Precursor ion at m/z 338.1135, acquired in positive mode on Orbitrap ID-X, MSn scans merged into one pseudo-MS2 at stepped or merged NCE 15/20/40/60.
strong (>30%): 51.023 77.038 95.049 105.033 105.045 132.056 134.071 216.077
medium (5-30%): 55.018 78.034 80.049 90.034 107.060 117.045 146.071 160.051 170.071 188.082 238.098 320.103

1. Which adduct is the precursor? [M+H]+
2. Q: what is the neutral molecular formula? C18H15N3O4
3. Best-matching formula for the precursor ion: C18H16N3O4+
4. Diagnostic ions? 105.033 = benzoyl, 77.038 = phenyl
5. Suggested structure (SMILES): O=C(O)CCC(=O)Nc1ccc2c(cnn2C(=O)c2ccccc2)c1
